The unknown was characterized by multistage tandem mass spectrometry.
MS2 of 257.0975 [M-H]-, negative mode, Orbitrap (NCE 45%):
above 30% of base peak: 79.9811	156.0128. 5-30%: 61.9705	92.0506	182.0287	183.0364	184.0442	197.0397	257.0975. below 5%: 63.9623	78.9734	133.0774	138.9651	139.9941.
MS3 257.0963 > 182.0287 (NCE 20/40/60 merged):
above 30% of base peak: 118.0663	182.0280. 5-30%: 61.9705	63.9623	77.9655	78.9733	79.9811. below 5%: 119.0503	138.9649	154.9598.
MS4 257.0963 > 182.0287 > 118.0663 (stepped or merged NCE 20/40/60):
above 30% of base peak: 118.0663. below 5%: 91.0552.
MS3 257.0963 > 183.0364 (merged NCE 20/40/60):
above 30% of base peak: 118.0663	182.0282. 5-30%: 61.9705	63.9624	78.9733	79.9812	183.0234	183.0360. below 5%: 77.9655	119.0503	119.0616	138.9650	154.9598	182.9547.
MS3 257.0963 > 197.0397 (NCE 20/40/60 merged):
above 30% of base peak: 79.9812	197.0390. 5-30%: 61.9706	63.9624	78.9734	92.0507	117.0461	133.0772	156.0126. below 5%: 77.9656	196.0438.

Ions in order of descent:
C11H17N2O3S- -(C3H9NO)-> C8H8NO2S- -(O2S)-> C8H8N-
C11H17N2O3S- -(C3H8NO)-> C8H9NO2S-
C11H17N2O3S- -(C3H8O)-> C8H9N2O2S-
Formula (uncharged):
C11H18N2O3S
Identify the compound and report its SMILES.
CC(O)CNC(C)c1cccc(S(N)(=O)=O)c1
